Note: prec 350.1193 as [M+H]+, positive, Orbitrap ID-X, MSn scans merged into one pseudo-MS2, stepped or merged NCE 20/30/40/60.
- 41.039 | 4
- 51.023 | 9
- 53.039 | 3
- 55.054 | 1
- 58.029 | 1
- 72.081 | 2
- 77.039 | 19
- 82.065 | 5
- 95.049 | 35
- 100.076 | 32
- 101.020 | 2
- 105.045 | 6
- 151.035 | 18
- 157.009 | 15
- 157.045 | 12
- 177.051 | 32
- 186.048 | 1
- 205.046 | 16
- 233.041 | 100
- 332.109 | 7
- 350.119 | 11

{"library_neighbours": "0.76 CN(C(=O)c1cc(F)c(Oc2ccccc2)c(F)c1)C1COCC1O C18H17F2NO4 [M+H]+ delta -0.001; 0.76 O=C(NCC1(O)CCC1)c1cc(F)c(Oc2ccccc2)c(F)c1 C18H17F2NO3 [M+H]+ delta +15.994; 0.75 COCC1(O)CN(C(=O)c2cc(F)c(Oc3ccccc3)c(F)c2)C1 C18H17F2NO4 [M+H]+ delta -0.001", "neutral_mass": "349.1126", "formula": "C18H17F2NO4", "fragments": "233.041 C13H7F2O2+, 177.051 C11H7F2+, 100.076 C5H10NO+, 95.049 C6H7O+, 77.039 C6H5+", "groups": "amide; alcohol; benzene ring; pyrrolidine; aryl fluoride", "smiles": "O=C(c1cc(F)c(Oc2ccccc2)c(F)c1)N1CC(O)CC1CO"}
